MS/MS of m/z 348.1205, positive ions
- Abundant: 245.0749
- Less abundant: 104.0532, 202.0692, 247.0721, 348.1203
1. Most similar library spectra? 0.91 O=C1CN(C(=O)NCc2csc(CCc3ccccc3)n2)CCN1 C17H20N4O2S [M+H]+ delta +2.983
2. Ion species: [M+H]+
3. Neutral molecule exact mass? 347.1126
4. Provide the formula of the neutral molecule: C17H21N3OS2
5. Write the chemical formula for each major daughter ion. 245.0749 C13H13N2OS+, 202.0692 C12H12NS+, 104.0532 C4H10NS+
6. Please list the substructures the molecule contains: urea; thioether; benzene ring; thiazole
7. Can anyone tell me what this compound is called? N-{[2-(2-phenylethyl)-1,3-thiazol-4-yl]methyl}thiomorpholine-4-carboxamide
8. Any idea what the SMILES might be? O=C(NCc1csc(CCc2ccccc2)n1)N1CCSCC1
9. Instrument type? Bruker timsTOF Pro 2
10. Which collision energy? 20 eV
11. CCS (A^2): 180.4
